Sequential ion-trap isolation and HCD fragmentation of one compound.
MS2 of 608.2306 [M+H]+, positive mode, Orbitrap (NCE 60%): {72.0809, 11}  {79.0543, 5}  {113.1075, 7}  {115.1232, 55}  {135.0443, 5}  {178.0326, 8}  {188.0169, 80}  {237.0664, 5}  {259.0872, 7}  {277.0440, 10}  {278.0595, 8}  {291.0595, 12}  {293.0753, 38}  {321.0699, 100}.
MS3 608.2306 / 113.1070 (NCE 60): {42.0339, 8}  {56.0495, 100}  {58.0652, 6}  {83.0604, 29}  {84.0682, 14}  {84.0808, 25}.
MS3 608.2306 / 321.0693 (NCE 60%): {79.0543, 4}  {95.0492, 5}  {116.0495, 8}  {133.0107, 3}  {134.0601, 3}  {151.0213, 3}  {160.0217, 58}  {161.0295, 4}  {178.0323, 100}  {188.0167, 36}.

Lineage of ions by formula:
C32H33F3N5O2S+, minus C26H20F3N3O2S gives C6H13N2+
C32H33F3N5O2S+, minus C14H20F3N3 gives C18H13N2O2S+
FORMULA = C32H32F3N5O2S
SMILES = CCN1CCN(Cc2ccc(NC(=O)c3ccc(C)c(NC(=O)c4cncc(-c5cccs5)c4)c3)cc2C(F)(F)F)CC1
NAME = ALW-II-41-27
